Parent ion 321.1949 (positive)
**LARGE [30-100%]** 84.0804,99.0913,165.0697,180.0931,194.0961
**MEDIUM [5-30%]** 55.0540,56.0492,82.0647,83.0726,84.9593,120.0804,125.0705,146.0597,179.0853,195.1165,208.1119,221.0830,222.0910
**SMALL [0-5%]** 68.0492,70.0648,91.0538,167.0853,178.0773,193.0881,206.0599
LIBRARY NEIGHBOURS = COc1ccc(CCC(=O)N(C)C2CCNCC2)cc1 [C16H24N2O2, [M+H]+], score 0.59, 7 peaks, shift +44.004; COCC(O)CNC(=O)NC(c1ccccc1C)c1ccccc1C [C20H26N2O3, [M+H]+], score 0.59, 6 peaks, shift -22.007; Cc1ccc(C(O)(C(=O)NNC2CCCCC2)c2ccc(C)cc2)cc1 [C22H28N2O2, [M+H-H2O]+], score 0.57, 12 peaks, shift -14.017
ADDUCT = [M+H-H2O]+
NEUTRAL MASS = 338.1994
FORMULA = C21H26N2O2
FRAGMENTS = 208.1119 C15H14N+, 195.1165 C15H15+, 194.0961 C14H12N+, 180.0931 C14H12+, 165.0697 C13H9+, 99.0913 C5H11N2+, 84.0804 C5H10N+, 55.0540 C4H7+
SMILES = Cc1cccc(C(O)(C(=O)NN2CCCCC2)c2cccc(C)c2)c1
INSTRUMENT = Orbitrap ID-X
COLLISION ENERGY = NCE 60
